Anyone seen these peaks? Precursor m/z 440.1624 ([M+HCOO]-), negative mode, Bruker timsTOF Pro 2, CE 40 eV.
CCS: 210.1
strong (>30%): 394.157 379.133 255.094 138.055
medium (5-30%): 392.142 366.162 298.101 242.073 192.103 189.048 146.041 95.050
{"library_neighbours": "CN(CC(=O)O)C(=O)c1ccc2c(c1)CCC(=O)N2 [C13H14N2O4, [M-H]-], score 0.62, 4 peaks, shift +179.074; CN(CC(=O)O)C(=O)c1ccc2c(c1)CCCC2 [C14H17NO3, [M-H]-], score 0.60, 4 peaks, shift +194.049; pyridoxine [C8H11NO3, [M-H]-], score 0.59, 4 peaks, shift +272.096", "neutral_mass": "395.1645", "formula": "C22H22FN3O3", "precursor_ion": "C23H23FN3O5-", "rdbe": "13", "smiles": "Cc1cc(C(=O)NC2CCN(C(=O)c3cnc4ccc(F)cc4c3)CC2)c(C)o1", "name": "N-[1-(6-fluoroquinoline-3-carbonyl)piperidin-4-yl]-2,5-dimethylfuran-3-carboxamide"}
